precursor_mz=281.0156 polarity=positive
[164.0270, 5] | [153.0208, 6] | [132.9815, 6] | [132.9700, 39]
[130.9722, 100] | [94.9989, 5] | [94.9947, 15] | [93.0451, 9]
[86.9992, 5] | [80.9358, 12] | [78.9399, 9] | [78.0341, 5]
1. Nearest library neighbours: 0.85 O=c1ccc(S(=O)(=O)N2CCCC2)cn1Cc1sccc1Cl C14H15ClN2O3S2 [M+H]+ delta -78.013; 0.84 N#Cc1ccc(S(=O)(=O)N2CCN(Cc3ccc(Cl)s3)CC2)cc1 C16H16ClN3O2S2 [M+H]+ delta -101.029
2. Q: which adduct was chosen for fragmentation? [M+H-NH3]+
3. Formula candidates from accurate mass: C12H12ClN3O2S (+3.4 ppm), C10H3N9O3 (-3.4 ppm), C10H5F6N3O (+4.0 ppm), C10H8FN5O3S (+5.7 ppm), C14H13Cl2NO2 (+8.5 ppm); 60 CHNOPSFCl formulas within 10 ppm
4. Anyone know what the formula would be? C12H12ClN3O2S
5. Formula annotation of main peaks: 130.9722 C5H4ClS+; 94.9947 C5H3S+; 93.0451 C5H5N2+
6. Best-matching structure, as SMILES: COc1ncc(NCc2ccc(Cl)s2)cc1C(N)=O
7. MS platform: Bruker timsTOF Pro 2
8. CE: 60 eV
9. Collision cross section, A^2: 159.8
